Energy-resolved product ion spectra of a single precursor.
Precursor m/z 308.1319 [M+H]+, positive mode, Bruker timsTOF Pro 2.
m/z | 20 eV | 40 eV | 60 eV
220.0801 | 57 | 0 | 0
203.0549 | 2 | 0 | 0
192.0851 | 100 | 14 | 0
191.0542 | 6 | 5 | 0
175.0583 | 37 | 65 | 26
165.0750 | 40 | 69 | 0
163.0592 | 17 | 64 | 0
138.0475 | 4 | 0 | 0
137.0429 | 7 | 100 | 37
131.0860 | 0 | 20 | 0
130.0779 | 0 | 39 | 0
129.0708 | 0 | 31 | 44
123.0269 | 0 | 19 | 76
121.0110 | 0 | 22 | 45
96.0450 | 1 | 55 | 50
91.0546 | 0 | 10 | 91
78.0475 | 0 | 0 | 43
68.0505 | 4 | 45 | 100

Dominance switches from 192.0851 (C11H14NS+) to 68.0505 (C4H6N+) across the collision energy range.
Formula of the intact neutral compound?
C16H21NO3S
Which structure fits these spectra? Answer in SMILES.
CCCC(=O)OCc1cccc(SC2CCN(C)C2=O)c1
